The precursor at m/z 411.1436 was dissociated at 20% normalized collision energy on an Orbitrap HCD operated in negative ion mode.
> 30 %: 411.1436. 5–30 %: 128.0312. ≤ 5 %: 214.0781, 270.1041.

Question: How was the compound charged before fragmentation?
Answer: [M-H]-
Question: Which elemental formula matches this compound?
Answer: C22H19F3N4O
Question: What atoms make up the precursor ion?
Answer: C22H18F3N4O-
Question: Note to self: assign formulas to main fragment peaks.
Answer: 128.0312 C6H4F2N-
Question: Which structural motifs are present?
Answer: amide; benzene ring; piperidine; pyrimidine; aryl fluoride
Question: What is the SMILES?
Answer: O=C(Nc1cc(F)cc(F)c1)C1CCCN(c2ccnc(-c3ccc(F)cc3)n2)C1
